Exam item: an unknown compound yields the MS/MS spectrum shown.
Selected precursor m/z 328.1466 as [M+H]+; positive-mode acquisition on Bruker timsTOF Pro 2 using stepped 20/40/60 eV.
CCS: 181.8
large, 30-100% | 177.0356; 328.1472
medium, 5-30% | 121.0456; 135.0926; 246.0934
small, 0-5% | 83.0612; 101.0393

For [M+H]+ the neutral molecule weighs 328.1466 - 1.0073 = 327.1393.
Even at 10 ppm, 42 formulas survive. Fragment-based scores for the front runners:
C15H19F2N3O3 -0.4 ppm, 100%
C11H18FN9S +1.0 ppm, 100%
C18H18FN3O2 +3.1 ppm, 100%
C10H17N9O4 -3.1 ppm, 100%
C8H16F3N9O2 +4.3 ppm, 100%
Fragment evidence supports C18H18FN3O2 and C10H17N9O4 equally; accepted formula C18H18FN3O2 at +3.1 ppm with RDBE 11.
Can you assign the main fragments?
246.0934 C14H13FNO2+, loss of C4H6N2
177.0356 C10H6FO2+, loss of C8H13N3
121.0456 C8H6F+, loss of C10H13N3O2
83.0612 C4H7N2+, loss of C14H12FNO2
Which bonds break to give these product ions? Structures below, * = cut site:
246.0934 *C1CCCN1C(=O)c1cc2c(C)ccc(F)c2o1
177.0356 *C(=O)c1cc2c(C)ccc(F)c2o1
83.0612 *c1ccnn1C
We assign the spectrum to 5-[1-(7-fluoro-4-methyl-1-benzofuran-2-carbonyl)pyrrolidin-2-yl]-1-methyl-1H-pyrazole, formula C18H18FN3O2, SMILES Cc1ccc(F)c2oc(C(=O)N3CCCC3c3ccnn3C)cc12.
